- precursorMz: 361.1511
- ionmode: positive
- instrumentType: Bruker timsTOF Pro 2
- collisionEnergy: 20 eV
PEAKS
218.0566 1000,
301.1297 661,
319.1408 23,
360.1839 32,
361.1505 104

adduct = [M+H]+
neutral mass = 360.1434
candidate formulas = C17H20N4O5 (+1.3 ppm), C14H21FN4O6 (-1.9 ppm), C19H30Cl2S (-2.0 ppm), C19H24ClF3O (-8.2 ppm), C15H27F3O2S2 (+9.3 ppm); 88 CHNOPSFCl formulas within 10 ppm
formula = C17H20N4O5
rdbe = 10
smiles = CC(=O)OC1CCN(C(=O)c2cnc3c(c2)c(=O)n(C)c(=O)n3C)CC1
